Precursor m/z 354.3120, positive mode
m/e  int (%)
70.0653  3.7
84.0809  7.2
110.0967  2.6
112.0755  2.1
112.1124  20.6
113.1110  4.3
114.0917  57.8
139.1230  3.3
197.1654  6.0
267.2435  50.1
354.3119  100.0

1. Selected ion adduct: [M+H]+
2. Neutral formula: C20H39N3O2
3. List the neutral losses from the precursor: C4H9NO (morpholine) to 267.2435
4. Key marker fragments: 84.0809 = tetrahydropyridinium (piperidine type)
5. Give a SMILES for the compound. CC(C)(C)C1OCCC1CNC1CCN(CCN2CCOCC2)CC1
6. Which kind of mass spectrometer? Bruker timsTOF Pro 2
7. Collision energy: stepped 20/40/60 eV
8. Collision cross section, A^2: 195.6
